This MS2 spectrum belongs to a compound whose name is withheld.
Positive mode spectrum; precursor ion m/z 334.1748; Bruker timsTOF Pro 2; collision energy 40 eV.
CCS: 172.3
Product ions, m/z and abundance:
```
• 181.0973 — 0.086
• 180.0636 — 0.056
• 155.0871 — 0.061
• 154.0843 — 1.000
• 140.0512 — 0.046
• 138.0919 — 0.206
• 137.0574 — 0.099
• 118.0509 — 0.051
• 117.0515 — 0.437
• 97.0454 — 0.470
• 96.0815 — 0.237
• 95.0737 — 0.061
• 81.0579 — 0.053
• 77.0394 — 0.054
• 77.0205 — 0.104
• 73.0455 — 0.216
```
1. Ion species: [M+H]+
2. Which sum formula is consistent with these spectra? C15H22F3N3O2
3. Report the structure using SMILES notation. Cc1noc(C)c1C(C)CNC(=O)N1CC(C)(CC(F)(F)F)C1
